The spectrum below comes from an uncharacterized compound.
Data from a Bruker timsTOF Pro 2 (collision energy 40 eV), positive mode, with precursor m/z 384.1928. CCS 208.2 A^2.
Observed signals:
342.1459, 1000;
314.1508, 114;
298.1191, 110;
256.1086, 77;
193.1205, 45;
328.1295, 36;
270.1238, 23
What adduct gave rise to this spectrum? [M+H]+. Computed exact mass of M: 383.1845. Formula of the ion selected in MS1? C21H26N3O4+. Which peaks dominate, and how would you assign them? 342.1459 C18H20N3O4+, 328.1295 C17H18N3O4+, 314.1508 C17H20N3O3+, 298.1191 C16H16N3O3+, 256.1086 C14H14N3O2+. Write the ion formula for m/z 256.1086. C14H14N3O2+. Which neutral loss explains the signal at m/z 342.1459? C3H6. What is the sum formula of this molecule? C21H25N3O4. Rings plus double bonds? 11. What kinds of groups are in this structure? amide, methoxy, aniline nitrogen, benzene ring, pyridine, morpholine. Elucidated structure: C=CCOc1ccc(C(=O)Nc2ccc(N3CCOCC3)nc2C)cc1OC. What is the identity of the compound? 3-methoxy-N-[2-methyl-6-(morpholin-4-yl)pyridin-3-yl]-4-(prop-2-en-1-yloxy)benzamide.
